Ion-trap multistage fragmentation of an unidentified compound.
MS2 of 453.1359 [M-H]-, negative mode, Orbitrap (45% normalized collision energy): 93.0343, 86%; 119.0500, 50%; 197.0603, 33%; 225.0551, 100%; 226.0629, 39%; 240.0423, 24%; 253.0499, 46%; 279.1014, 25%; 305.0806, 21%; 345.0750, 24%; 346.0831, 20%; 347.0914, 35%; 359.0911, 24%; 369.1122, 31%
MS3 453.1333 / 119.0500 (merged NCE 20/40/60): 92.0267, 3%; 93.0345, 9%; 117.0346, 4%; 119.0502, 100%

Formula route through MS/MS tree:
C28H21O6-, minus C20H14O5 gives C8H7O-
formula: C28H22O6
class: 2-arylbenzofuran flavonoids
smiles: Oc1ccc(C=Cc2cc(O)cc3c2C(c2cc(O)cc(O)c2)C(c2ccc(O)cc2)O3)cc1
name: Epsilon-viniferin
